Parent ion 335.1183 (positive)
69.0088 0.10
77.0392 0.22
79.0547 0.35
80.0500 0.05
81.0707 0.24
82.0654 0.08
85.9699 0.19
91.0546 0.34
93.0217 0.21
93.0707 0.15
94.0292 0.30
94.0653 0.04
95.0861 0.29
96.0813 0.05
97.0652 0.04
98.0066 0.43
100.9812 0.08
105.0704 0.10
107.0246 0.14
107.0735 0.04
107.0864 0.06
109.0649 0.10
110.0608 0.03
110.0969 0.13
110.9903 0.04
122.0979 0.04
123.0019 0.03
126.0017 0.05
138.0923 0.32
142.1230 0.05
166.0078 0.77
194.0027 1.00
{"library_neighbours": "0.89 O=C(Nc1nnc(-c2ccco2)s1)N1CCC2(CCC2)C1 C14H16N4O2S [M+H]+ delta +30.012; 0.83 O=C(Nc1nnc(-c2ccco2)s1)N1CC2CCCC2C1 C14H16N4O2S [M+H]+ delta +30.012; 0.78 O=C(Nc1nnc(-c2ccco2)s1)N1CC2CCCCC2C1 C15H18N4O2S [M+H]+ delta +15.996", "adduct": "[M+H]+", "neutral_mass": "334.1100", "formula": "C15H18N4O3S", "precursor_ion": "C15H19N4O3S+", "smiles": "O=C(Nc1nnc(-c2ccco2)s1)N1CCC2(CCOCC2)C1", "instrument": "Bruker timsTOF Pro 2", "collision_energy": "60 eV", "ccs": "181.3"}
